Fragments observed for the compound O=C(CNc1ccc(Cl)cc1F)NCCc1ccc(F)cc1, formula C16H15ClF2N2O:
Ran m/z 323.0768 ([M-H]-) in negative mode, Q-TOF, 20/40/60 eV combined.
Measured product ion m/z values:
above 30% of base peak:
181.018 [C8H6ClN2O-] / 151.006 [C7H4ClN2-] / 303.070 [C16H13ClFN2O-]
5-30%:
109.046 [C7H6F-] / 115.030
below 5%:
201.023 [C8H7ClFN2O-] / 193.017 [C9H6ClN2O-] / 179.003 [C8H4ClN2O-] / 111.000 / 138.015
Collision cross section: 180.5
